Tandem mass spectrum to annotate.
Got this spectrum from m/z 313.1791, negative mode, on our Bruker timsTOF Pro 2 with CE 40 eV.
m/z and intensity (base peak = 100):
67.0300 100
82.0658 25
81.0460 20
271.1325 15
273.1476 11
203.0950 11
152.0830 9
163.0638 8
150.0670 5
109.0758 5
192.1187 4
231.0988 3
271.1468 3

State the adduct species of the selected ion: [M-H]-
Which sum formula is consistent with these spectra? C16H22N6O
Proposed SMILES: c1(C(=O)NCc2nnc(C3CC3)n2C2CC2)ccnn1C(C)C
Best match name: N-[(4,5-dicyclopropyl-4H-1,2,4-triazol-3-yl)methyl]-1-(propan-2-yl)-1H-pyrazole-5-carboxamide
